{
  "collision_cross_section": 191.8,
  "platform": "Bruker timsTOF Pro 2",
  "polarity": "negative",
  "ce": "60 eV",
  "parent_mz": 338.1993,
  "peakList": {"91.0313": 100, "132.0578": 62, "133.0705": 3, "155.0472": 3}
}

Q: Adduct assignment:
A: [M-H]-
Q: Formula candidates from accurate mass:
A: C19H25N5O (+2.0 ppm), C18H30ClN3O (-3.4 ppm), C17H35Cl2NO (-8.8 ppm), C12H30N5O4P (+8.9 ppm); 22 CHNOPSFCl formulas within 10 ppm
Q: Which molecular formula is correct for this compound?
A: C19H25N5O
Q: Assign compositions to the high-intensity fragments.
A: 132.0578 C7H6N3-
Q: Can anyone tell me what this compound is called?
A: N-{3-cyclopropyl-3-azabicyclo[3.3.1]nonan-9-yl}-3-methyl-[1,2,4]triazolo[4,3-a]pyridine-6-carboxamide
Q: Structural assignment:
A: Cc1nnc2ccc(C(=O)NC3C4CCCC3CN(C3CC3)C4)cn12
